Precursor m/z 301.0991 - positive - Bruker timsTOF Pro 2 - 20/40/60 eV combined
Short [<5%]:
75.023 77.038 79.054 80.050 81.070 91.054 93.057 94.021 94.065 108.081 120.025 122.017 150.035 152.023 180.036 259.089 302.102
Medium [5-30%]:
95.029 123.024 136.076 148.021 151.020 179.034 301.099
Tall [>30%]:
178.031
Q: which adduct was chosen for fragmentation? [M+H]+. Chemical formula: C16H13FN2O3. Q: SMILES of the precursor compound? C1CCCc2onc(CN3C(=O)c4ccc(F)cc4C3=O)c21.
